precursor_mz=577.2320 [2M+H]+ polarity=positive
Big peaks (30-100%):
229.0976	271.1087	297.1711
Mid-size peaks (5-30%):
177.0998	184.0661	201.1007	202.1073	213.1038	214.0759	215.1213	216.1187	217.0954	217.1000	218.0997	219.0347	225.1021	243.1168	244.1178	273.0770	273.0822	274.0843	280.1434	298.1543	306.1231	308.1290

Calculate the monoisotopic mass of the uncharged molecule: 288.1110. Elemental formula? C15H16N2O4. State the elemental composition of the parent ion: C30H33N4O8+. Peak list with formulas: 271.1087 C15H15N2O3+; 229.0976 C13H13N2O2+; 225.1021 C14H13N2O+; 217.0954 C12H13N2O2+; 201.1007 C12H13N2O+. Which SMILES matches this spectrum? C1CCN(c2cccc(NC(=O)C3CC3C(=O)O)c2)C1=O. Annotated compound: 2-{[3-(2-oxopyrrolidin-1-yl)phenyl]carbamoyl}cyclopropane-1-carboxylic acid. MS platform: Bruker timsTOF Pro 2. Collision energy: 60 eV.
